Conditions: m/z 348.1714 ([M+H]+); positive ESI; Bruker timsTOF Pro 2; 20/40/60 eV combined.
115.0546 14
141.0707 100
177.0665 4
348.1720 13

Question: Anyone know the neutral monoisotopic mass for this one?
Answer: 347.1634
Question: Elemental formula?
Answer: C21H21N3O2
Question: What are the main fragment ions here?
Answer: 177.0665 C9H9N2O2+, 141.0707 C11H9+
Question: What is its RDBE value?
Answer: 13
Question: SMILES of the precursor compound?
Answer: CN(Cc1ccc2ccccc2c1)C(=O)c1ccc(CNC(N)=O)cc1
Question: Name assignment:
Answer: 4-[(carbamoylamino)methyl]-N-methyl-N-[(naphthalen-2-yl)methyl]benzamide
